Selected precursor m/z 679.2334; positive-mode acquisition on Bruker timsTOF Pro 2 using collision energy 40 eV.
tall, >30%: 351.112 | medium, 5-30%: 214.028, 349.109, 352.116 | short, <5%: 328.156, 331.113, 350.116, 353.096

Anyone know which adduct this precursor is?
[2M+Na]+
Neutral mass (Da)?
328.1223
Identify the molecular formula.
C18H17FN2O3
